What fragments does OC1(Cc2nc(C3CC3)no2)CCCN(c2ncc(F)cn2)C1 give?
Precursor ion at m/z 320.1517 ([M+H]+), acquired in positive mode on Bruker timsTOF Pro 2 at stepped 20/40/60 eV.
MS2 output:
'77.039': 4
'97.020': 5
'114.047': 7
'126.047': 15
'152.063': 6
'164.063': 4
'166.078': 5
'176.063': 6
'177.070': 5
'178.078': 3
'179.076': 3
'180.094': 3
'190.079': 6
'192.094': 100
'207.105': 25
'218.073': 6
'235.100': 5
'274.147': 3
'302.141': 63
'320.152': 15
CCS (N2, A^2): 169.0
